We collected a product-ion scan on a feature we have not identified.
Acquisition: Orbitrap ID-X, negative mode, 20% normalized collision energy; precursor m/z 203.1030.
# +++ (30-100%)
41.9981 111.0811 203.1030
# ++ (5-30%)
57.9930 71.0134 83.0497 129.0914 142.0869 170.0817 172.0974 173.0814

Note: [M-H]- assumed; M = 203.1030 + 1.0073 = 204.1103 Da.
Candidates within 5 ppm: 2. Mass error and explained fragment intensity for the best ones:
C9H17FN2S +3.1 ppm, 0%
C8H16N2O4 -3.6 ppm, 100%
m/z 41.9981 unexplained by C9H17FN2S; explained by C8H16N2O4 as CNO-.
Selected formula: C8H16N2O4 (error -3.6 ppm, RDBE 2).
Fragment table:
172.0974 C8H14NO3-, loss of HNO
170.0817 C8H12NO3-, loss of H3NO
111.0811 C7H11O-, loss of CH4N2O3
83.0497 C5H7O-, loss of C3H8N2O3
71.0134 C3H3O2-, loss of C5H12N2O2
57.9930 CNO2-, loss of C7H15NO2
41.9981 CNO-, loss of C7H15NO3; cyanate
Compound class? Organic acids and derivatives > Carboxylic acids and derivatives > Carboxylic acid derivatives
Which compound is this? Suberohydroxamic acid, C8H16N2O4, SMILES O=C(CCCCCCC(=O)NO)NO.
